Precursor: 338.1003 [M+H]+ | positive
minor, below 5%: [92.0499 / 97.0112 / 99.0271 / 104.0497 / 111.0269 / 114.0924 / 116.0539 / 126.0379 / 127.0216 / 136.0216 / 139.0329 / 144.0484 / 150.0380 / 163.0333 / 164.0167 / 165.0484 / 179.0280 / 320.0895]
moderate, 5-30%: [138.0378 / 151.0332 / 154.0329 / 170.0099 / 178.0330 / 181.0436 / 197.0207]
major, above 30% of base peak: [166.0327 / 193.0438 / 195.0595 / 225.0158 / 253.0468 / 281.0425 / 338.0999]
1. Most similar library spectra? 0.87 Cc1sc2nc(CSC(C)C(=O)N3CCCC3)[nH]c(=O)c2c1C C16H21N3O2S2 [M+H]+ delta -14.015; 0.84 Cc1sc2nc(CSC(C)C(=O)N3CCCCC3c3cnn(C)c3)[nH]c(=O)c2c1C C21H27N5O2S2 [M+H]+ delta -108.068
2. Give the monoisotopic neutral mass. 337.0919
3. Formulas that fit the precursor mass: C14H16ClN5O3 (-3.4 ppm), C15H19N3O2S2 (+3.4 ppm), C23H12FNO (+8.1 ppm), C9H16ClN7O5 (+8.5 ppm), C13H10F3N7O (+9.3 ppm); 82 CHNOPSFCl formulas within 10 ppm
4. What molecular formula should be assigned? C15H19N3O2S2
5. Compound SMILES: Cc1sc2nc(CSC(C)C(=O)NC3CC3)[nH]c(=O)c2c1C
6. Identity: N-cyclopropyl-2-[({5,6-dimethyl-4-oxo-3H,4H-thieno[2,3-d]pyrimidin-2-yl}methyl)sulfanyl]propanamide
7. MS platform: Bruker timsTOF Pro 2
8. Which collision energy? stepped 20/40/60 eV
9. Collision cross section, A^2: 176.9
